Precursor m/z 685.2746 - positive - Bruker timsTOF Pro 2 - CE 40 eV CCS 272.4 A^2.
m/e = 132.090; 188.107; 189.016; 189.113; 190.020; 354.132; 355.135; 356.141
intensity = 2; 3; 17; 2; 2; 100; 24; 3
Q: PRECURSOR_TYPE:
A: [2M+Na]+
Q: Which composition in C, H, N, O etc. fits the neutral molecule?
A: C18H21NO5
Q: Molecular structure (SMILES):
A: Cc1coc(CC(=O)O)c1C(=O)N(C)c1ccc(OC(C)C)cc1
